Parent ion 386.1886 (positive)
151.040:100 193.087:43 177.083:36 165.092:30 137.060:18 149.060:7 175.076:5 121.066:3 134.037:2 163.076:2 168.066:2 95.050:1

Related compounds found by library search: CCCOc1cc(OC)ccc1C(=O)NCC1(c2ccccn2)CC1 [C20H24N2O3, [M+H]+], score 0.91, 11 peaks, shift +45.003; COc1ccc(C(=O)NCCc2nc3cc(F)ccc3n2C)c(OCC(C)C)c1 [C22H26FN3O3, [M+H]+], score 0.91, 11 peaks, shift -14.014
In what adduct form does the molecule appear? [M+H]+
Neutral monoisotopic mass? 385.1802
State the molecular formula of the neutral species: C21H24FN3O3
What's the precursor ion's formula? C21H25FN3O3+
Identify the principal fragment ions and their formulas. 193.087 C11H13O3+, 177.083 C10H10FN2+, 151.040 C8H7O3+
Rings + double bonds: 11
Functional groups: amide; methoxy; benzene ring; imidazole; aryl fluoride
Structure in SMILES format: c1(CCNC(=O)c2ccc(OC)cc2OCCC)nc2cc(F)ccc2n1C
Instrument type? Bruker timsTOF Pro 2
CE: 40 eV
Collision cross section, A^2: 197.8
